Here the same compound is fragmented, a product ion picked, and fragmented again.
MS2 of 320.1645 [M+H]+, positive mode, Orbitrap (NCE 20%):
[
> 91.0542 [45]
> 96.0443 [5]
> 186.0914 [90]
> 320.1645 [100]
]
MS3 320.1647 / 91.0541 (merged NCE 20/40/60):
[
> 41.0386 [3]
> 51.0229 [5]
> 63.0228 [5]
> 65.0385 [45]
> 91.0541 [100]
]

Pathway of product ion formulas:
C21H22NO2+, minus C14H15NO2 gives C7H7+
FORMULA	C21H21NO2
SMILES	COc1cccc(C2CC3C(=O)C=CC2N3Cc2ccccc2)c1
